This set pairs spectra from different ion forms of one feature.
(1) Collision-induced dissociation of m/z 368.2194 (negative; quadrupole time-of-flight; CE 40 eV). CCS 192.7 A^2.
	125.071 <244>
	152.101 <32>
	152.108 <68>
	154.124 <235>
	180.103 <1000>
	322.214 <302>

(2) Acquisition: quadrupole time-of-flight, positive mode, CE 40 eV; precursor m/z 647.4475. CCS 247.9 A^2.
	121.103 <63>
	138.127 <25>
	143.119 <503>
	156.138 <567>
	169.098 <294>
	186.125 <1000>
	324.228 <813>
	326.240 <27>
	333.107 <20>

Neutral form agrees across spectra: 323.2212 from 368.2194 as [M+HCOO]-; 323.2201 from 647.4475 as [2M+H]+.
1. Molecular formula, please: C17H29N3O3
2. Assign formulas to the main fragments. from the [M+HCOO]- precursor, 322.214 C17H28N3O3-, 180.103 C10H14NO2-, 154.124 C9H16NO-, 152.108 C9H14NO-, 125.071 C6H9N2O-
3. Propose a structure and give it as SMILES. CC(=O)N1CCC(NC(=O)NC2(CO)CC3CCC2CC3)CC1
